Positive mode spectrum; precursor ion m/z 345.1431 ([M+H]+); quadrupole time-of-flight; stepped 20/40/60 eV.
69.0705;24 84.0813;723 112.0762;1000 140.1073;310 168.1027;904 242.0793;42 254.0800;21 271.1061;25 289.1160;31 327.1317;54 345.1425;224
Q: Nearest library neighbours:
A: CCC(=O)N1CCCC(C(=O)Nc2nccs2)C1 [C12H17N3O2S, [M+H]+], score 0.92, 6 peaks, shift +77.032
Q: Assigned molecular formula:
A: C16H19F3N2O3
Q: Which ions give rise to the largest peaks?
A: 327.1317 C16H18F3N2O2+, 289.1160 C13H16F3N2O2+, 242.0793 C12H11F3NO+, 140.1073 C8H14NO+, 112.0762 C6H10NO+, 84.0813 C5H10N+
Q: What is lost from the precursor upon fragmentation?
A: H2O (water) to 327.1317
Q: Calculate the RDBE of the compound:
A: 7
Q: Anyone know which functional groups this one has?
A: amide; phenol; benzene ring; piperidine; trifluoromethyl
Q: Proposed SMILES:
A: CCC(=O)N1CCCC(C(=O)Nc2cc(C(F)(F)F)ccc2O)C1
Q: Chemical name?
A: N-[2-hydroxy-5-(trifluoromethyl)phenyl]-1-propanoylpiperidine-3-carboxamide
